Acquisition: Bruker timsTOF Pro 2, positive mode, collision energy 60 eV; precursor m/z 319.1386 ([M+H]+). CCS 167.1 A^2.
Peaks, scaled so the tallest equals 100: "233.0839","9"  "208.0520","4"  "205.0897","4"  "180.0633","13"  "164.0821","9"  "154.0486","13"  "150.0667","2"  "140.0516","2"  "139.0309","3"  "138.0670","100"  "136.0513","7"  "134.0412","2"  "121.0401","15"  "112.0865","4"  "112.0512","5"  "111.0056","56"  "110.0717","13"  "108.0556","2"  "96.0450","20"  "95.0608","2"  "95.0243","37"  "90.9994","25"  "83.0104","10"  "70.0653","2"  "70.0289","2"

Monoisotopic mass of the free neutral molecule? 318.1304. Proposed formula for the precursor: C13H18F3N4O2+. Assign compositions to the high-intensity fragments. 180.0633 C7H9F3NO+, 121.0401 C6H5N2O+, 111.0056 C3H2F3O+, 95.0243 C4H3N2O+, 90.9994 C3HF2O+. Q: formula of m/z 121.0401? C6H5N2O+. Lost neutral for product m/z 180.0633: C6H9N3O. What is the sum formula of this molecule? C13H17F3N4O2. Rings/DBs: 6. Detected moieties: amide; piperazine; pyrimidine; trifluoromethyl. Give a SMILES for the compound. CCOc1ccnc(N2CCN(C(=O)CC(F)(F)F)CC2)n1.
